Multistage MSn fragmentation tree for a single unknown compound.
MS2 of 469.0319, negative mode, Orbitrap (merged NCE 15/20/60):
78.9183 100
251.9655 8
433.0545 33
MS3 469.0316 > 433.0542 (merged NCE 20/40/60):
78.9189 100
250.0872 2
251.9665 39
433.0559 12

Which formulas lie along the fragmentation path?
C23H19BrClN2O2- -(ClH)-> C23H18BrN2O2-
{"adduct": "[M+Cl]-", "formula": "C23H19BrN2O2", "smiles": "O=C(Nc1ccccc1Br)C1CC(=O)N(c2ccc3c4c(cccc24)CC3)C1"}
